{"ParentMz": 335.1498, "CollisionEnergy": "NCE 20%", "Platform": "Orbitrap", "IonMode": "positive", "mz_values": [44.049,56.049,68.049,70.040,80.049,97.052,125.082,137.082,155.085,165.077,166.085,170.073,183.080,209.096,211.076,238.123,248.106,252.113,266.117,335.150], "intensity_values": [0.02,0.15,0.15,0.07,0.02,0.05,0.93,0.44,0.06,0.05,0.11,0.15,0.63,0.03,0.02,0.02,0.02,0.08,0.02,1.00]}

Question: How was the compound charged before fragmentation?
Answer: [M+H]+
Question: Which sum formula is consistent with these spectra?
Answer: C19H18N4O2
Question: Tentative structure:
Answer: O=C(COc1ccc(-c2ccccc2)cc1)N1CC(n2nccn2)C1
Question: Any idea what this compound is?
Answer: 2-{[1,1'-biphenyl]-4-yloxy}-1-[3-(2H-1,2,3-triazol-2-yl)azetidin-1-yl]ethan-1-one
